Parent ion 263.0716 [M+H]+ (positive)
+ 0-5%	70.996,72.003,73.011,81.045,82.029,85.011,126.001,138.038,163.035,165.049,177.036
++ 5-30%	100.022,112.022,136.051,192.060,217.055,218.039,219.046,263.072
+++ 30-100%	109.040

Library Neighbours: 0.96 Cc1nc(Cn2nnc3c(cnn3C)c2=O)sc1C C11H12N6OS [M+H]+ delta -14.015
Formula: C10H10N6OS
Smiles: c12cnn(C)c1nnn(Cc1ncc(C)s1)c2=O
Name: 7-methyl-3-[(5-methyl-1,3-thiazol-2-yl)methyl]-3H,4H,7H-pyrazolo[3,4-d][1,2,3]triazin-4-one
Instrument: Bruker timsTOF Pro 2
Collision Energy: stepped 20/40/60 eV
Ccs: 154.4
